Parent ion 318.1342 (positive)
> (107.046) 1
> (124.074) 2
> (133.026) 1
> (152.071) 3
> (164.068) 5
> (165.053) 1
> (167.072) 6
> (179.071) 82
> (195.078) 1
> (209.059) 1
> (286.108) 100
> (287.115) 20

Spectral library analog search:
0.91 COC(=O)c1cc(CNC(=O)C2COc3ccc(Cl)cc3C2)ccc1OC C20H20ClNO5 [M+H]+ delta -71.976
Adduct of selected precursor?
[M+H]+
What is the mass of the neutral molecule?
317.1263
Best-fit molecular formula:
C17H19NO5
Annotated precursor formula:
C17H20NO5+
Major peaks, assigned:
287.115 C16H17NO4+; 286.108 C16H16NO4+; 179.071 C10H11O3+; 167.072 C9H11O3+; 152.071 C8H10NO2+
Annotation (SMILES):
COC(=O)c1cc(CNC(=O)CCc2ccco2)ccc1OC
Instrument:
Bruker timsTOF Pro 2
Energy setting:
20 eV
Collision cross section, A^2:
179.2
